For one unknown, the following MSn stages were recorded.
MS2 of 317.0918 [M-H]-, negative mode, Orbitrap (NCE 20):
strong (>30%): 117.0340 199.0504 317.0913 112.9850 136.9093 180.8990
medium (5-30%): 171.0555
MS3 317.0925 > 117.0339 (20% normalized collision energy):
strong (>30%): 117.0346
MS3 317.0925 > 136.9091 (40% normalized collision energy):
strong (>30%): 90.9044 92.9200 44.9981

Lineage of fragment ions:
C19H13N2O3- -(C11H8N2O2)-> C8H5O-
Proposed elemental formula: C19H14N2O3
Resolved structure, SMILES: O=C(NCc1cncc(-c2ccoc2)c1)c1cc2ccccc2o1
